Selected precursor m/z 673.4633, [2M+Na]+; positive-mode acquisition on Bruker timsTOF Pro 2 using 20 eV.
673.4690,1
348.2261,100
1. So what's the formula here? C17H31N3O3
2. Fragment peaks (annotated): 348.2261 C17H31N3NaO3+
